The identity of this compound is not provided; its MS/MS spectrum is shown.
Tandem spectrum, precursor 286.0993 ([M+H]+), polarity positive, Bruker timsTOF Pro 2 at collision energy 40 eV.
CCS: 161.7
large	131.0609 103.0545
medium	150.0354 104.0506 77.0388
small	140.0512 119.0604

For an [M+H]+ ion, the uncharged species has mass 286.0993 - 1.0073 = 285.0920 Da.
Accurate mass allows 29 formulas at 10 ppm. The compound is C15H12FN3O2 (+2.3 ppm, 11 rings plus double bonds).
Formulas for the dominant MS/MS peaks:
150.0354 C8H5FNO+, loss of C7H8N2O
140.0512 C7H7FNO+, loss of C8H6N2O
131.0609 C8H7N2+, loss of C7H6FNO2
119.0604 C7H7N2+, loss of C8H6FNO2
77.0388 C6H5+, loss of C9H8FN3O2; phenyl
ID: C(=O)(Cn1ncc2ccccc21)Nc1c(O)cccc1F  FORMULA: C15H12FN3O2
Other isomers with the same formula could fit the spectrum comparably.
